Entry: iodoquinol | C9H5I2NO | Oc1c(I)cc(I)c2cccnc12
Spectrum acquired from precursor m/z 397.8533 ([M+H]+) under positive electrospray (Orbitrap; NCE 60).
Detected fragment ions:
MAJOR [30-100%]: 144.0440 [C9H6NO+]
MODERATE [5-30%]: 270.9492 [C9H6INO+]
MINOR [0-5%]: 116.0491 [C8H6N+], 242.9541 [C8H6IN+]
